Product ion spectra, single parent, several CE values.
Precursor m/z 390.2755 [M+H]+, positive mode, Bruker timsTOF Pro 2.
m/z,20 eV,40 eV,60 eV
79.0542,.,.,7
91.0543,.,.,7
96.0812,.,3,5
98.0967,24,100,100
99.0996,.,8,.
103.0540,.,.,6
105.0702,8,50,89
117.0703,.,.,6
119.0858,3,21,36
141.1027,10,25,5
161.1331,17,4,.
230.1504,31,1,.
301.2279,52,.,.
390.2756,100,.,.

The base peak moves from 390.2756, C22H36N3O3+, at the lowest energy to 98.0967, C6H12N+, at the highest.
Question: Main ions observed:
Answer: 301.2279 C19H29N2O+; 230.1504 C10H20N3O3+; 161.1331 C12H17+; 141.1027 C7H13N2O+; 105.0702 C8H9+; 98.0967 C6H12N+
Question: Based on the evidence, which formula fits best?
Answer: C22H35N3O3
Question: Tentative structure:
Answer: Cc1ccccc1C(NC(=O)N1CCCC(N(C)CC(=O)O)CC1)C(C)(C)C
